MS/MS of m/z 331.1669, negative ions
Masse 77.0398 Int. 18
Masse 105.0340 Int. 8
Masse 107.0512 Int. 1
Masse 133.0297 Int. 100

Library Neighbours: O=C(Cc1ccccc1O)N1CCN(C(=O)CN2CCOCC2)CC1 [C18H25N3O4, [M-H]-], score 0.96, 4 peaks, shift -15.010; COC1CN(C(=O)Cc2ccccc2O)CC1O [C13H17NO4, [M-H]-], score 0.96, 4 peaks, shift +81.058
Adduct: [M-H]-
Formula: C18H24N2O4
Fragments: 133.0297 C8H5O2-; 105.0340 C7H5O-; 77.0398 C6H5-
Groups: amide, phenol, benzene ring, piperidine, morpholine
Name: 2-(2-hydroxyphenyl)-1-[4-(morpholine-4-carbonyl)piperidin-1-yl]ethan-1-one
Smiles: O=C(Cc1ccccc1O)N1CCC(C(=O)N2CCOCC2)CC1
Instrument: Bruker timsTOF Pro 2
Collision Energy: 60 eV
Ccs: 175.1
